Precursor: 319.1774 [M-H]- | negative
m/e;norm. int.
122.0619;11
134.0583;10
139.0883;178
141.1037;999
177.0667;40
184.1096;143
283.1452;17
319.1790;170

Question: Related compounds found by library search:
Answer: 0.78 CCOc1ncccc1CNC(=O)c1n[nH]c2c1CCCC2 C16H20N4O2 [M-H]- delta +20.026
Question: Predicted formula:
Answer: C16H24N4O3
Question: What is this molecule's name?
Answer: N-[(4,6-dimethyl-2-oxo-1,2-dihydropyridin-3-yl)methyl]-3-acetamidopiperidine-1-carboxamide
Question: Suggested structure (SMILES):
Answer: CC(=O)NC1CCCN(C(=O)NCc2c(C)cc(C)[nH]c2=O)C1
Question: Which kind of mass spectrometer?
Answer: Bruker timsTOF Pro 2
Question: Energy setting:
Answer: stepped 20/40/60 eV
Question: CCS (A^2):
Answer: 187.0
